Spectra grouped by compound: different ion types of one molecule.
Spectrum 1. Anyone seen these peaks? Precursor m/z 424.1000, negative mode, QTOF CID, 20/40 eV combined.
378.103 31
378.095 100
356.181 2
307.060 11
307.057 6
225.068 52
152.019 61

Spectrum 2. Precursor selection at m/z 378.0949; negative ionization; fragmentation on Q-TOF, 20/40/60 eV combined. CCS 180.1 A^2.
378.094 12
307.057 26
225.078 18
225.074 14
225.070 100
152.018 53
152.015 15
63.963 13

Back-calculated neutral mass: 379.1018 from 424.1000 as [M+HCOO]-; 379.1022 from 378.0949 as [M-H]-.
FORMULA	C17H21N3O3S2
FRAGMENTS	from the [M-H]- precursor, 307.057 C14H15N2O2S2-, 225.070 C10H13N2O2S-, 152.018 C7H6NOS-, 63.963 O2S-
SMILES	CC(=O)NCc1ccc(S(=O)(=O)N(C2CC2)C(C)c2ccccn2)s1
